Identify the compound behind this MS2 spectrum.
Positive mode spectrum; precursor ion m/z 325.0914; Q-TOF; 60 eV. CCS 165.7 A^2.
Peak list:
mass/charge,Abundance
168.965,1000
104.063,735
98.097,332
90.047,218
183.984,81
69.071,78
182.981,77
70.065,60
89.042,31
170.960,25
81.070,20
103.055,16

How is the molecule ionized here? [M+H]+
Which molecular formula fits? C15H21BrN2O
Which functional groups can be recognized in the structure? amide, primary amine, benzene ring, piperidine, aryl bromide
Structure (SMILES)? CC1CC(N)CCN1C(=O)CCc1ccc(Br)cc1
